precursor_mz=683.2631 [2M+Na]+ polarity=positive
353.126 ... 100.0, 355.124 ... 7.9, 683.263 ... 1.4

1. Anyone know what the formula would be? C13H22N4O4S
2. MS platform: Bruker timsTOF Pro 2
3. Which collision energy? 20 eV
4. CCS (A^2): 263.8
